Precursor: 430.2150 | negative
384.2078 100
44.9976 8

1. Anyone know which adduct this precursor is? [M+HCOO]-
2. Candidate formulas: C22H28FN3O2 (+0.6 ppm), C13H31N5O8 (-1.2 ppm), C17H31F4N3S (-1.8 ppm), C25H27N3O (+3.6 ppm); 26 CHNOPSFCl formulas within 5 ppm
3. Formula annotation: C22H28FN3O2
4. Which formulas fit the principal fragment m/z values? 384.2078 C22H27FN3O2-
5. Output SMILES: O=C(NC1CCCCCC1)C1CC(=O)N(CCc2c[nH]c3ccc(F)cc23)C1
6. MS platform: Orbitrap ID-X
7. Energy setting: NCE 20%
